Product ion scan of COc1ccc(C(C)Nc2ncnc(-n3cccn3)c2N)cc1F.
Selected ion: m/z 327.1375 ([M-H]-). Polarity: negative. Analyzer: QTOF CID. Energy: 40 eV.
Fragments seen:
major | 297.0914
moderate | 134.0470; 173.0581; 174.0661; 185.0580; 256.0650
minor | 111.0252; 202.0422
CCS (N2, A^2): 181.5
